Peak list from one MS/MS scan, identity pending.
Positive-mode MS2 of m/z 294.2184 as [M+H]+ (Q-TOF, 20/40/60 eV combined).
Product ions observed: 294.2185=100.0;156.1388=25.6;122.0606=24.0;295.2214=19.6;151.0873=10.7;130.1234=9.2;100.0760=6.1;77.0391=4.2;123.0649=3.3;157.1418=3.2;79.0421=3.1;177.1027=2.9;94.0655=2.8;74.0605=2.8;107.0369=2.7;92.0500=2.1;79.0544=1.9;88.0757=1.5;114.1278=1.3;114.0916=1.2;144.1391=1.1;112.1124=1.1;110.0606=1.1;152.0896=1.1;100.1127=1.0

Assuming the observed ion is [M+H]+, M is 294.2184 - 1.0073 = 293.2111 Da.
Considering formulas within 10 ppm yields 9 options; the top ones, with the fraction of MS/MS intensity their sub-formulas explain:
C13H28FN3O3 -1.2 ppm, 38%
C16H27N3O2 +2.7 ppm, 80%
C14H32NO3P -2.9 ppm, 41%
C9H24FN9O +8.0 ppm, 45%
C13H31N3O2S -8.8 ppm, 38%
Top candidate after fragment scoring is C16H27N3O2 at +2.7 ppm with RDBE 5.
The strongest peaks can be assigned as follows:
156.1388 C9H18NO+, loss of C7H10N2O
151.0873 C8H11N2O+, loss of C8H17NO
130.1234 C7H16NO+, loss of C9H12N2O
122.0606 C7H8NO+, loss of C9H20N2O
100.0760 C5H10NO+, loss of C11H18N2O; methylene-morpholinium
Substructures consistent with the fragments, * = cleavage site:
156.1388 *CC1CN(CC(C)C)CCO1
151.0873 *CNCc1cccc(OC)n1
130.1234 *CN(CCO*)CC(C)C
122.0606 *Cc1cccc(OC)n1
In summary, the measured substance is COc1cccc(CNCC2CN(CC(C)C)CCO2)n1, of composition C16H27N3O2.
